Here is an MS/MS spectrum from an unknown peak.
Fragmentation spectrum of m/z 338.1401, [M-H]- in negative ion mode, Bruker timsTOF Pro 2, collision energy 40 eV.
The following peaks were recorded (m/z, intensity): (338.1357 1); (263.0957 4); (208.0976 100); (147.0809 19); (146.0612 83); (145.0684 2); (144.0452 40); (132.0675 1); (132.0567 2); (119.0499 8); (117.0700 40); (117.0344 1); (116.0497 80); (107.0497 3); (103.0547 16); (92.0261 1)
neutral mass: 339.1471
precursor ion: C20H20NO4-
fragments: 208.0976 C11H14NO3-, 146.0612 C9H8NO-, 116.0497 C8H6N-
formula: C20H21NO4
rdbe: 11
groups: carboxylic acid, amide, methoxy, benzene ring
smiles: COc1cccc(C(C)(CC(=O)O)NC(=O)C2Cc3ccccc32)c1
